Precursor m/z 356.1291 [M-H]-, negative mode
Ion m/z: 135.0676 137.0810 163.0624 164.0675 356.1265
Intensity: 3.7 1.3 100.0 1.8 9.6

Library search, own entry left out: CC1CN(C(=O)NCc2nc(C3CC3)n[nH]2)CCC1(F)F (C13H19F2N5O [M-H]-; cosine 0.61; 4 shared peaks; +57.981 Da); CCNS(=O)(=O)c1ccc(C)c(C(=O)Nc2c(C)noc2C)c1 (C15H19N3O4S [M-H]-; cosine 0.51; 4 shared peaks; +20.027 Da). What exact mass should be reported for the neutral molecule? 357.1356. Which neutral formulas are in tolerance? C12H24FN3O6S (-1.7 ppm), C18H20ClN5O (+2.1 ppm), C10H21ClF5N5O (+2.5 ppm), C14H28ClNO5S (-3.6 ppm), C14H26Cl2FN3O2 (-6.3 ppm); 71 CHNOPSFCl formulas within 10 ppm. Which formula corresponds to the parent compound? C18H20ClN5O. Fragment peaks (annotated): 163.0624 C7H7N4O-, 135.0676 C6H7N4-. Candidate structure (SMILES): O=C(NCc1nc(C2CC2)n[nH]1)N1CC=C(c2cccc(Cl)c2)CC1. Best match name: 4-(3-chlorophenyl)-N-[(3-cyclopropyl-1H-1,2,4-triazol-5-yl)methyl]-1,2,3,6-tetrahydropyridine-1-carboxamide. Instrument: Bruker timsTOF Pro 2. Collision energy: 20 eV. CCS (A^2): 206.1.
